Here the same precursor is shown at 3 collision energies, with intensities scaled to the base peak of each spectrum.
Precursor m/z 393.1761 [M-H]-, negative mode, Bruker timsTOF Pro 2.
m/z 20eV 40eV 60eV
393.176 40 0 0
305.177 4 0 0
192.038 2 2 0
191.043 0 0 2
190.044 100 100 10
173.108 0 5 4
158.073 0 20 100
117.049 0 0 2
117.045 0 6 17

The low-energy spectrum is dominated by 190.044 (C9H8N3S-), the high-energy spectrum by 158.073 (C9H8N3-).
- Determine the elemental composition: C22H26N4OS
- Inferred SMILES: CCC(C)c1ccccc1NC(=O)C(C)Sc1nnc(C)n1-c1ccccc1
